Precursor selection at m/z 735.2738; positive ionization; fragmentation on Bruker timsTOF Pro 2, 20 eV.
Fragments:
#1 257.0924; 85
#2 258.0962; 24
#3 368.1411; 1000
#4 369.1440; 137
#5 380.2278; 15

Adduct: [2M+H]+
Formula: C20H18FN3O3
Groups: amide, benzene ring, aryl fluoride
Smiles: Cc1noc(C)c1CC(=O)Nc1cccc(C(=O)Nc2cccc(F)c2)c1
